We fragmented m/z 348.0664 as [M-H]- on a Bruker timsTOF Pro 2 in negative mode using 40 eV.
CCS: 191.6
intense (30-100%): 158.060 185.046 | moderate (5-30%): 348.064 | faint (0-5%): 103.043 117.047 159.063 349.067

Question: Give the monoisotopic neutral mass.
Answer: 349.0730
Question: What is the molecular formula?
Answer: C18H12ClN5O
Question: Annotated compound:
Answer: 5-chloro-N-[4-(4H-1,2,4-triazol-3-yl)phenyl]quinoline-8-carboxamide
Question: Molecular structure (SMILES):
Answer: O=C(Nc1ccc(-c2nnc[nH]2)cc1)c1ccc(Cl)c2cccnc12
